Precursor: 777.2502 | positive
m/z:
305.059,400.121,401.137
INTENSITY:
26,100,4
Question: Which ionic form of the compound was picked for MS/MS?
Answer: [2M+Na]+
Question: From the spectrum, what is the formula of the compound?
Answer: C20H19N5OS
Question: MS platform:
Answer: Bruker timsTOF Pro 2
Question: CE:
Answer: 60 eV
Question: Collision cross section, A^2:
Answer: 266.7
